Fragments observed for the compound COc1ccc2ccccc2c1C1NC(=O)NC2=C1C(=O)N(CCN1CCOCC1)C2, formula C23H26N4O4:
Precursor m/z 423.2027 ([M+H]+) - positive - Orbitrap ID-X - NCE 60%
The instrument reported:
- 114.0913=0.07 = C6H12NO+
- 125.0345=0.02 = C5H5N2O2+
- 137.0345=0.09 = C6H5N2O2+
- 137.0709=0.03 = C7H9N2O+
- 150.0299=0.04 = C6H4N3O2+
- 150.0662=0.03 = C7H8N3O+
- 178.0612=1.00 = C8H8N3O2+
- 261.1027=0.06 = C17H13N2O+
